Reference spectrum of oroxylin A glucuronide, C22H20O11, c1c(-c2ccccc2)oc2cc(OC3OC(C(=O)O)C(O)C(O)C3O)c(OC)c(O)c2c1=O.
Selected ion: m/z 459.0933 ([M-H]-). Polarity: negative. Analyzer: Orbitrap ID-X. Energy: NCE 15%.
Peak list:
above 30% of base peak: 113.0240 [C5H5O3-] 175.0242 [C6H7O6-] 283.0600 [C16H11O5-]
5-30%: 44.9978 [CHO2-] 85.0290 [C4H5O2-] 459.0929 [C22H19O11-]
below 5%: 59.0133 [C2H3O2-] 103.0031 [C3H3O4-]
